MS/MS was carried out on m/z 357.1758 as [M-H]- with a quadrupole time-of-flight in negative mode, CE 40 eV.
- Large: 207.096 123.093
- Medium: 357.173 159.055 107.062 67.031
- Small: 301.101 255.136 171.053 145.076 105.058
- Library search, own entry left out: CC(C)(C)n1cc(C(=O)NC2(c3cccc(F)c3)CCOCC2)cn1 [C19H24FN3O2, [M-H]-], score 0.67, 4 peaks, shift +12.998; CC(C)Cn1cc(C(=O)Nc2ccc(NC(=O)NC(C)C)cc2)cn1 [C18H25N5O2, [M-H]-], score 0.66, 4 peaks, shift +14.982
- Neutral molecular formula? C19H26N4OS
- Which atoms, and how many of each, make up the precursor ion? C19H25N4OS-
- Which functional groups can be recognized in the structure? amide; tertiary amine; thioether; benzene ring; pyrazole
- Structure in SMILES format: CC(C)(C)n1cc(C(=O)Nc2cccc(CN3CCSCC3)c2)cn1
